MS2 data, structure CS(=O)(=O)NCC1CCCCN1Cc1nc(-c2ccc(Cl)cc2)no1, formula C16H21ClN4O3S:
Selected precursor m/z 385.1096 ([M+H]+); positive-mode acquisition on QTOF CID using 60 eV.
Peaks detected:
strong (>30%): 84.080 [C5H10N+] 98.097 [C6H12N+] 205.101
medium (5-30%): 79.055 [C6H7+] 81.070 [C6H9+] 82.066 [C5H8N+] 96.081 [C6H10N+] 108.012 [C2H6NO2S+] 110.097 [C7H12N+] 122.027 [C3H8NO2S+] 125.108 [C7H13N2+] 127.123 [C7H15N2+]
CCS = 189.5
